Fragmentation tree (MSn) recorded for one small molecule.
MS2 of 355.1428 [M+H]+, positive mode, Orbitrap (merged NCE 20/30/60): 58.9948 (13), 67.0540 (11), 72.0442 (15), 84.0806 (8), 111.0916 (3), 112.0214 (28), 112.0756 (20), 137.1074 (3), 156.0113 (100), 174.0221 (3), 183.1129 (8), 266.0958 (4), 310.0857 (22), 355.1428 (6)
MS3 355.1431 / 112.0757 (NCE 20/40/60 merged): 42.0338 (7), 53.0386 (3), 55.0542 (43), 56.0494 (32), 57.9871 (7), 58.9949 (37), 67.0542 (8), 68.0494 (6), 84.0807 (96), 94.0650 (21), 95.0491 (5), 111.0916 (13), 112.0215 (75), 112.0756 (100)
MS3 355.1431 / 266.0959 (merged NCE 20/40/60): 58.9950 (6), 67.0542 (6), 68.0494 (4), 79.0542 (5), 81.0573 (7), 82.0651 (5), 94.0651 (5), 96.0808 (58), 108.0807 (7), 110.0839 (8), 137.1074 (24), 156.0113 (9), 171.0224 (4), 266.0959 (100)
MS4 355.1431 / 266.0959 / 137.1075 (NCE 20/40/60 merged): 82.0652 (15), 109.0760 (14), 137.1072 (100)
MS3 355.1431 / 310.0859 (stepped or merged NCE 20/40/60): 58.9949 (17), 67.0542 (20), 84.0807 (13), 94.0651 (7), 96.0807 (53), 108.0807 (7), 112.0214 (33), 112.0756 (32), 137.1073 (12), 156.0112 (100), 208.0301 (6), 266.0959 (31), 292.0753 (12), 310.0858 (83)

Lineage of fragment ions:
C15H23N4O4S+, minus C9H13N3O3S gives C6H10NO+
C15H23N4O4S+, minus C3H7NO2 gives C12H16N3O2S+, minus C4H3NO2S gives C8H13N2+
C15H23N4O4S+, minus C2H7N gives C13H16N3O4S+
Question: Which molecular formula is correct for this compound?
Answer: C15H22N4O4S
Question: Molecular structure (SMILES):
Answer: CC(NC(=O)C1CCN(C(=O)N(C)C)CC1)c1ncc(C(=O)O)s1
